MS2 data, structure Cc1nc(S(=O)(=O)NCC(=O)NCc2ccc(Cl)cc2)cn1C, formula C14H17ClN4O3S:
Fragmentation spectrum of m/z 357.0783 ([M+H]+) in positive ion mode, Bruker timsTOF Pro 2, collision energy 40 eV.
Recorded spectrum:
       m/e          I
=====================
    89.039          4
    95.060          6
    97.076         11
   101.017         10
   111.056          2
   125.016        100
   143.028         10
   159.023         57
   177.034         20
   188.050          8
CCS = 179.6
